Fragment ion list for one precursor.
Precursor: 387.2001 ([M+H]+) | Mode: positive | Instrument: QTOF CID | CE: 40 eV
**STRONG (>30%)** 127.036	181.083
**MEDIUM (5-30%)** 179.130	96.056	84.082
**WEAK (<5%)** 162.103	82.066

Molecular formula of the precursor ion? C21H25F2N4O+. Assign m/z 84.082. C5H10N+. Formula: C21H24F2N4O. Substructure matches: amide; benzene ring; piperidine; aryl fluoride. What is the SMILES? O=C(N1CCC(Nc2cccnn2)CC1)C1(c2ccc(F)cc2F)CCCC1. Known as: N-{1-[1-(2,4-difluorophenyl)cyclopentanecarbonyl]piperidin-4-yl}pyridazin-3-amine.
